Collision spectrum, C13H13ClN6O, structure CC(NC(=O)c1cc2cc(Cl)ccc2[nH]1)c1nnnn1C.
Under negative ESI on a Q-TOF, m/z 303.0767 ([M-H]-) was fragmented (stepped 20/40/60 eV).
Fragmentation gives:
<pre>
114.035: 5 C8H4N-
150.012: 44 C8H5ClN-
175.007: 8 C9H4ClN2-
219.033: 54 C11H8ClN2O-
245.036: 8 C10H6ClN6-
257.060: 3
260.060: 17
303.077: 100 C13H12ClN6O-
</pre>
